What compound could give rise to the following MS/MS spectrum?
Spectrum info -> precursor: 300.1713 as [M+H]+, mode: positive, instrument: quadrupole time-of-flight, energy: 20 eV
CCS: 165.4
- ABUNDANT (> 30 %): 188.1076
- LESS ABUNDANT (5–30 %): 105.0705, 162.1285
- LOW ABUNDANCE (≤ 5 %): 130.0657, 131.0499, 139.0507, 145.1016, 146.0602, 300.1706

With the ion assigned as [M+H]+, the free molecule has mass 300.1713 - 1.0073 = 299.1640.
For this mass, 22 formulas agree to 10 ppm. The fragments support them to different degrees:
C8H23FN7O2P +1.8 ppm, 86%
C17H21N3O2 +2.2 ppm, 100%
C12H22ClN7 +5.0 ppm, 94%
C9H26ClN7S -6.2 ppm, 75%
C10H18FN9O +7.3 ppm, 97%
Formula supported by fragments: C17H21N3O2, +2.2 ppm, RDBE 9.
Main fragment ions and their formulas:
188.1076 C12H14NO+, loss of C5H8N2O
162.1285 C11H16N+, loss of C6H6N2O2
139.0507 C6H7N2O2+, loss of C11H15N
105.0705 C8H9+, loss of C9H13N3O2
Possible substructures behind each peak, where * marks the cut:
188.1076 *C(=O)N(CC=C)CCc1ccccc1
162.1285 *N(CC=C)CCc1ccccc1
139.0507 *C(=O)NCc1cc(C)on1
105.0705 *CCc1ccccc1
Answer: C17H21N3O2, C=CCN(CCc1ccccc1)C(=O)NCc1cc(C)on1
